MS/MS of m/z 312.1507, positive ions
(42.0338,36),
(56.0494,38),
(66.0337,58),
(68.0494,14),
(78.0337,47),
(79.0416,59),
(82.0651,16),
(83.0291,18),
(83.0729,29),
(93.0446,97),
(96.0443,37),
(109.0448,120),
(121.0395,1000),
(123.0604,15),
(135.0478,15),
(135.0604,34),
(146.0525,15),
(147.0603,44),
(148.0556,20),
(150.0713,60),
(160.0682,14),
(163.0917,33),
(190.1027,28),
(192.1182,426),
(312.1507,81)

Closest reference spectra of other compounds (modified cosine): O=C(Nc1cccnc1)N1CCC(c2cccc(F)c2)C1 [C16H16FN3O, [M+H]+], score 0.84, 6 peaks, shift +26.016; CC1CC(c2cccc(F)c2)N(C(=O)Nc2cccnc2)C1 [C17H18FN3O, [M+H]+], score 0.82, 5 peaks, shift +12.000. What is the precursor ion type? [M+H]+. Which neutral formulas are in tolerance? C18H18FN3O (+0.1 ppm), C11H26N3O3PS (+0.6 ppm), C9H21N5O7 (-2.2 ppm); 14 CHNOPSFCl formulas within 5 ppm. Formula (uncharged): C18H18FN3O. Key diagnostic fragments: 109.0448 = fluorobenzyl. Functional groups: urea; benzene ring; pyridine; aryl fluoride. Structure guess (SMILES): O=C(Nc1ccncc1)N1CCC(=Cc2ccccc2F)CC1. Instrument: Orbitrap ID-X, MSn scans merged into one pseudo-MS2. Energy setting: NCE 20/30/40/60 merged.
